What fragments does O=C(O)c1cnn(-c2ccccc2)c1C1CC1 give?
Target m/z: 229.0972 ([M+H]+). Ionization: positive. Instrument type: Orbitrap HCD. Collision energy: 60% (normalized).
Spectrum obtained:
(95.049,100.0%),(77.038,64.2%) [C6H5+],(143.073,55.2%),(91.054,44.1%),(117.057,41.0%),(169.076,37.5%) [C11H9N2+],(130.065,34.9%),(144.081,25.8%)
